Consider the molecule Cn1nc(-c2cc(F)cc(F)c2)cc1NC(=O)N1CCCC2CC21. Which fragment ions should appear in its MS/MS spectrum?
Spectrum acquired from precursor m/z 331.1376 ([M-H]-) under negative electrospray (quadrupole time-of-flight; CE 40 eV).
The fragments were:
{"mz": [193.0457,206.0533,208.0691,219.0254,234.0488,236.0644,263.0741,277.0905,331.1381],
 "rel_int": [40,18,100,39,81,15,4,3,41]}
Ion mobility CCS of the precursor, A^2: 182.9
